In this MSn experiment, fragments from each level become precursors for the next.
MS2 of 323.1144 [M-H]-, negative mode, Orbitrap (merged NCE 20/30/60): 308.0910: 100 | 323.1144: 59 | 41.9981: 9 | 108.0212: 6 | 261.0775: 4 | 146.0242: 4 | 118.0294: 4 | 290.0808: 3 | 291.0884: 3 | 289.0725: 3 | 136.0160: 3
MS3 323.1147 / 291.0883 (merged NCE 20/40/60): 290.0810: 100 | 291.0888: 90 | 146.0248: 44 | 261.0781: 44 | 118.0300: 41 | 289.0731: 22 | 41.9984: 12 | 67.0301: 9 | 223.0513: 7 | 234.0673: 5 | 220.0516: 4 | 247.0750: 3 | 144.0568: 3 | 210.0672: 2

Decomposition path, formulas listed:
C17H15N4O3-, minus CH4O gives C16H11N4O2-
formula: C17H16N4O3
smiles: COc1ccc(O)c(C(=O)NCc2ccc(-n3ccnc3)nc2)c1
